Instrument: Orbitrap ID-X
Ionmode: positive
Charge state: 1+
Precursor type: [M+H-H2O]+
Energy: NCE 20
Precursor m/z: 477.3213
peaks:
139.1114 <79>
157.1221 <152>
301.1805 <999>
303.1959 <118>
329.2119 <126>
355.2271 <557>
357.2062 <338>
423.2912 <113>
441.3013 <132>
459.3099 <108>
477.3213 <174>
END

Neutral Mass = 494.3244
Candidate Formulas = C28H46O7 (+0.5 ppm), C21H43F5N4O3 (-1.9 ppm), C21H44ClFN8O2 (-2.8 ppm); 41 CHNOPSFCl formulas within 5 ppm
Formula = C28H46O7
Precursor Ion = C28H45O6+
Rdbe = 6
Class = Lipids and lipid-like molecules > Steroids and steroid derivatives > Bile acids, alcohols and derivatives
Np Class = Terpenoids / Steroids / Ecdysteroids
Smiles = CC(C)C(C)(O)CC(O)C(C)(O)C1CCC2(O)C3=CC(=O)C4CC(O)C(O)CC4(C)C3CCC12C
Name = Panuosterone
Reported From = Tapinella panuoides
